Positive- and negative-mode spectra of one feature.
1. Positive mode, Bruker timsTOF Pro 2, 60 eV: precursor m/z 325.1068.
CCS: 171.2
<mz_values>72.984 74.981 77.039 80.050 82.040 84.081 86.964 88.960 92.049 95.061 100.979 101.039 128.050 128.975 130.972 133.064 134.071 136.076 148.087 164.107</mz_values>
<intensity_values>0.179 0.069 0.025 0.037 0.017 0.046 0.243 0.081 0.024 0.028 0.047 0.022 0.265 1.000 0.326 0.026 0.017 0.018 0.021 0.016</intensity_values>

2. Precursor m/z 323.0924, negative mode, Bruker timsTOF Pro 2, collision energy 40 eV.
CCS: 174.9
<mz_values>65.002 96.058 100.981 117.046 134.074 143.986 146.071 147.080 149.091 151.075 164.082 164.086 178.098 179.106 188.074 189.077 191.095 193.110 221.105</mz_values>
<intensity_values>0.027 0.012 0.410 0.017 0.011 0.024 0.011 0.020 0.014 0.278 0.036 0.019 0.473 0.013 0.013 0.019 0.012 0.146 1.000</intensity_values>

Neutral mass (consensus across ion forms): 324.0995 from 325.1068 as [M+H]+, 324.0997 from 323.0924 as [M-H]-
{"formula": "C14H17ClN4O3", "fragments": "from the [M-H]- precursor, 221.105 C10H13N4O2-; 193.110 C9H13N4O-; 178.098 C9H12N3O-; 164.082 C8H10N3O-; 100.981 C4H2ClO-", "smiles": "COCc1n[nH]c(C2CCCCN2C(=O)c2ccoc2Cl)n1"}
